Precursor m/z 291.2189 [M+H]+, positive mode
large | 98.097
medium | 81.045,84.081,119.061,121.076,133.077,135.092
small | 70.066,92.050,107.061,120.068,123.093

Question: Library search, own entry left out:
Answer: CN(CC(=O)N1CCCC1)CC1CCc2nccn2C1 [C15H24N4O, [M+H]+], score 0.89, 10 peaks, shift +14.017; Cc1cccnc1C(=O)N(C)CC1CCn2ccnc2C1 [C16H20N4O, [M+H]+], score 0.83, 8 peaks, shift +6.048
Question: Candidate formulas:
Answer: C13H27FN4O2 (-0.6 ppm), C16H26N4O (+3.3 ppm), C15H30O5 (+7.9 ppm); 8 CHNOPSFCl formulas within 10 ppm
Question: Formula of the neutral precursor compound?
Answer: C16H26N4O
Question: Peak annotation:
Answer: 133.077 C8H9N2+, 98.097 C6H12N+, 84.081 C5H10N+
Question: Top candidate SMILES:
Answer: CN(CC(=O)N1CCCCC1)CC1CCc2nccn2C1
Question: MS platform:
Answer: Bruker timsTOF Pro 2
Question: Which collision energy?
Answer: 60 eV
Question: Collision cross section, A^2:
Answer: 170.8
